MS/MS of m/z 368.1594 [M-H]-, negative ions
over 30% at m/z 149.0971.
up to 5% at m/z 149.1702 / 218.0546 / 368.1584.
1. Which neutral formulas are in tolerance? C13H28FN5O2S2 (-0.5 ppm), C18H22F3N3O2 (+0.7 ppm), C17H27ClF3NO2 (-4.2 ppm); 64 CHNOPSFCl formulas within 10 ppm
2. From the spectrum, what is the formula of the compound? C18H22F3N3O2
3. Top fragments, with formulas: 149.0971 C10H13O-
4. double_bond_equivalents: 8
5. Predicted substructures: amide, benzene ring, pyrazole, trifluoromethyl
6. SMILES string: CC(C)(C)c1ccc(OCCNC(=O)Cn2ccc(C(F)(F)F)n2)cc1
7. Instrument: Bruker timsTOF Pro 2
8. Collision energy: 20 eV
9. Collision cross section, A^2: 197.8
